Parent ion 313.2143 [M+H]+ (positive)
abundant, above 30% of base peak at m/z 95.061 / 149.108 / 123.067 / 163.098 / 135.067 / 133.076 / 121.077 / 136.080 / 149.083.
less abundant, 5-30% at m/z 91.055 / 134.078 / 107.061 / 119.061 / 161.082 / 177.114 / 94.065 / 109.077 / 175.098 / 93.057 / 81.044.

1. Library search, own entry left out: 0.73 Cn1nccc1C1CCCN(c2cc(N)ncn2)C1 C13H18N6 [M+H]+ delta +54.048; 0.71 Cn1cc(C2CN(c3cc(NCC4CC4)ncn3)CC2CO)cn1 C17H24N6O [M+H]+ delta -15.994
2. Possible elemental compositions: C17H24N6 (+2.5 ppm), C13H30ClFN4O (-7.0 ppm), C14H28N6S (-8.3 ppm); 17 CHNOPSFCl formulas within 10 ppm
3. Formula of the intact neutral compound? C17H24N6
4. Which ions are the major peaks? 149.108 C9H13N2+; 123.067 C5H7N4+; 95.061 C5H7N2+
5. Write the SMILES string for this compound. Cn1nccc1C1CCCN(c2cc(NCC3CC3)ncn2)C1
6. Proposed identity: N-(cyclopropylmethyl)-6-[3-(1-methyl-1H-pyrazol-5-yl)piperidin-1-yl]pyrimidin-4-amine
7. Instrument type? Bruker timsTOF Pro 2
8. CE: 60 eV
9. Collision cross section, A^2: 178.3
